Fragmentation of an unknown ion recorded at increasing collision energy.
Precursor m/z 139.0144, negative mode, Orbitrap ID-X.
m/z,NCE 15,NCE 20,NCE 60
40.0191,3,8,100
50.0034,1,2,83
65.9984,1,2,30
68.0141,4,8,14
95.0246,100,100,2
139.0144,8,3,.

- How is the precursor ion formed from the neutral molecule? [M-H]-
- Major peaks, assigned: 95.0246 C4H3N2O-
- Anyone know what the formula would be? C5H4N2O3
- Structural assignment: O=C(O)c1n[nH]ccc1=O
